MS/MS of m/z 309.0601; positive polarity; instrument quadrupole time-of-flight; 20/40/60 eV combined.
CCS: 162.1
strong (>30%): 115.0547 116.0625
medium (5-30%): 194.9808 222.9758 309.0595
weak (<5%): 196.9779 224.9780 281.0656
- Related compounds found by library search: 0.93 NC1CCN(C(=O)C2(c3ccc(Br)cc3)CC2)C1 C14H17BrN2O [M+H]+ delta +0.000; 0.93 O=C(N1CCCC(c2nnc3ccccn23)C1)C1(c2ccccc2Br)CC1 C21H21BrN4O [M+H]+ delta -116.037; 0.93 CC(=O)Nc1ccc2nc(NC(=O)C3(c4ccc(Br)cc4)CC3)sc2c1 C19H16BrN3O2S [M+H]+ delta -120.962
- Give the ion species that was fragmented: [M+H]+
- Which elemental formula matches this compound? C14H17BrN2O
- Exercise: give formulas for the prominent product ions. 194.9808 C9H8Br+, 116.0625 C9H8+, 115.0547 C9H7+
- Compound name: (3S)-1-[1-(3-bromophenyl)cyclopropanecarbonyl]pyrrolidin-3-amine
- What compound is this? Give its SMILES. NC1CCN(C(=O)C2(c3cccc(Br)c3)CC2)C1
